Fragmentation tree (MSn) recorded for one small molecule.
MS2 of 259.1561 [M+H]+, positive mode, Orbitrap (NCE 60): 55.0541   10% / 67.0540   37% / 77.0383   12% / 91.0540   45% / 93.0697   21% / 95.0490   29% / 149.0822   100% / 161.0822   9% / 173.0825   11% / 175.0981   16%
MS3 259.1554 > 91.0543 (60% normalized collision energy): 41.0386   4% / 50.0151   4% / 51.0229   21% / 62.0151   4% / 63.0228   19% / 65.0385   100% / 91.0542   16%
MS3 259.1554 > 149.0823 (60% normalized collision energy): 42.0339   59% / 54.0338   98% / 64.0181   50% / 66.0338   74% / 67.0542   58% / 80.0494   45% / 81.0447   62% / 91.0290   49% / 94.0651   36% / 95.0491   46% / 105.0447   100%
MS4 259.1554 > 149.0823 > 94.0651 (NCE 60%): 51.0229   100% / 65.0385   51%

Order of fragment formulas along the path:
C14H19N4O+ -(C7H12N4O)-> C7H7+
C14H19N4O+ -(C7H10O)-> C7H9N4+ -(CHN3)-> C6H8N+
Q: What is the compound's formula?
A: C14H18N4O
Q: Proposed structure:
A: Cc1nnc(N2C3CCC2CC(O)C3)c(C#N)c1C
